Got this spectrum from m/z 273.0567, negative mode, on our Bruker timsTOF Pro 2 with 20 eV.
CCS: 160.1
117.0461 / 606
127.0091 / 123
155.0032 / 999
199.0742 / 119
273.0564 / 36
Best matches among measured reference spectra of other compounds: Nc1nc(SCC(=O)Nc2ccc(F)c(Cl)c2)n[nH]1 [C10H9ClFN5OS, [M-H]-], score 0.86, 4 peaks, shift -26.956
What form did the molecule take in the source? [M-H]-
Which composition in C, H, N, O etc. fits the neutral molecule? C11H10N6OS
SMILES: c1(SCC(=O)Nc2ccc(C#N)cc2)nnc(N)[nH]1
Compound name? 2-[(5-amino-4H-1,2,4-triazol-3-yl)sulfanyl]-N-(4-cyanophenyl)acetamide
